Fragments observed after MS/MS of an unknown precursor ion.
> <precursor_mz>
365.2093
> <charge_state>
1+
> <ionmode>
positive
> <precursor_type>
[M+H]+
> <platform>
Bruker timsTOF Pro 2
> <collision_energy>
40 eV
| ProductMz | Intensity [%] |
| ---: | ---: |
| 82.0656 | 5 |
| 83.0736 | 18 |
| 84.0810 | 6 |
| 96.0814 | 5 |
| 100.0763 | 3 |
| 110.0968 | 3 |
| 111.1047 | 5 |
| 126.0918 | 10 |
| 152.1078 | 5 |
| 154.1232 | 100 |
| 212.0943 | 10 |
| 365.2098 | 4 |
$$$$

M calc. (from [M+H]+): 365.2093 - 1.0073 = 364.2020 Da
Formula: C20H24N6O, +2.4 ppm, RDBE 12 (one of 42 candidates at 10 ppm).
What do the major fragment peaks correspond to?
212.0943 C11H10N5+, loss of C9H15NO
154.1232 C9H16NO+, loss of C11H9N5
126.0918 C7H12NO+, loss of C13H13N5
84.0810 C5H10N+, loss of C15H15N5O; tetrahydropyridinium (piperidine type)
83.0736 C5H9N+, loss of C15H16N5O
With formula C20H24N6O, the structure that explains the spectrum is c1ccc(-c2cc(NC3CCN(C4CCOC4)CC3)n3ncnc3n2)cc1.
FYI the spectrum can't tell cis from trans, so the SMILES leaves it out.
